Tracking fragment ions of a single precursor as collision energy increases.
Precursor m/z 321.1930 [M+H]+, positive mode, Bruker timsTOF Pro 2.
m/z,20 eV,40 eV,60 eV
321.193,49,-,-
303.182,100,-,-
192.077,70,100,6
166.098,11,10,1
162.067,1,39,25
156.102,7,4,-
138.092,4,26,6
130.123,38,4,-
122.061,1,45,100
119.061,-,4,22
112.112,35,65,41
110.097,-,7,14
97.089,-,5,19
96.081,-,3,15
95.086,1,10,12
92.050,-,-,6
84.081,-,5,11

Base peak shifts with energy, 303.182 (C16H23N4O2+) first, then 122.061 (C7H8NO+) at the top of the ramp.
{"fragments": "303.182 C16H23N4O2+; 192.077 C9H10N3O2+; 166.098 C8H12N3O+; 162.067 C8H8N3O+; 138.092 C8H12NO+; 130.123 C7H16NO+; 122.061 C7H8NO+; 119.061 C7H7N2+", "formula": "C16H24N4O3", "smiles": "C(C)(C)(O)C1CCCN1C(=O)NCc1ncc2c(n1)CCOC2"}
